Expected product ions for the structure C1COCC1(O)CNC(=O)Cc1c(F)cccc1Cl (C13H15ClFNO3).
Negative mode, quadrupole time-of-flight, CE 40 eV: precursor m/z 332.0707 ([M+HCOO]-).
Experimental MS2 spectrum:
Tall, >30%:
166.0064 [C8H5ClNO-]; 180.0223 [C9H7ClNO-]; 266.0592 [C13H13ClNO3-]; 150.0111 [C8H5ClN-]; 164.9987
Medium, 5-30%:
248.0486 [C13H11ClNO2-]; 143.0065 [C7H5ClF-]
Short, <5%:
162.0109 [C9H5ClN-]; 236.0468 [C12H11ClNO2-]; 143.0121; 246.0299
CCS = 173.2
